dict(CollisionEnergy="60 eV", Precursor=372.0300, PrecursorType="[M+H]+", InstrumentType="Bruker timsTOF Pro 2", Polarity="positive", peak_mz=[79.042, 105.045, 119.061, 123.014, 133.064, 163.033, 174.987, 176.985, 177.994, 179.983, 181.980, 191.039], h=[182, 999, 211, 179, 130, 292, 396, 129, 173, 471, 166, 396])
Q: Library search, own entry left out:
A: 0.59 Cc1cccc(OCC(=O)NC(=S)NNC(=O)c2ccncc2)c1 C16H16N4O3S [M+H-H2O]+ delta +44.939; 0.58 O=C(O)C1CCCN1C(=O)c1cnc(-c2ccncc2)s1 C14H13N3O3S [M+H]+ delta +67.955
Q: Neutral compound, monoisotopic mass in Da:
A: 371.0219
Q: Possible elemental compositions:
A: C14H9ClF3N5S (+2.1 ppm), C9H17F3NO5PS2 (-2.9 ppm), C14H14ClF4NS2 (+9.4 ppm); 163 CHNOPSFCl formulas within 10 ppm
Q: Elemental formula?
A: C14H9ClF3N5S
Q: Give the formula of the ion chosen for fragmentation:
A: C14H10ClF3N5S+
Q: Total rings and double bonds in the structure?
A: 11
Q: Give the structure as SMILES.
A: Cn1c(Sc2ncc(C(F)(F)F)cc2Cl)nnc1-c1ccncc1
